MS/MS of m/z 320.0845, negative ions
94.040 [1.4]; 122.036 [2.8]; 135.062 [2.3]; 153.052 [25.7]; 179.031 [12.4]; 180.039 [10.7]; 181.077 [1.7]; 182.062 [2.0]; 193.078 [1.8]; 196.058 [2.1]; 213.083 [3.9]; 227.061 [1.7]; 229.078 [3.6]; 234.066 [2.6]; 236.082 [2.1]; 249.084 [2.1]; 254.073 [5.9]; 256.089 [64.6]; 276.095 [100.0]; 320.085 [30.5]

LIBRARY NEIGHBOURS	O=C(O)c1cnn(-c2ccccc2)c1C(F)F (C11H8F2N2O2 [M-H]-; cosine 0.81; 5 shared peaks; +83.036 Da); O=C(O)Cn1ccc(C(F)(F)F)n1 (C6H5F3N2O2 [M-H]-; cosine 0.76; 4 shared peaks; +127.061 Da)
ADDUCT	[M-H]-
FORMULA	C15H13F2N3O3
NEUTRAL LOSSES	CO2 (carbon dioxide) to 276.095
SMILES	O=C(O)Cn1cc(NC(=O)C2CC2c2ccc(F)c(F)c2)cn1
NAME	2-{4-[2-(3,4-difluorophenyl)cyclopropaneamido]-1H-pyrazol-1-yl}acetic acid
INSTRUMENT	Bruker timsTOF Pro 2
COLLISION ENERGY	20 eV
CCS	180.3
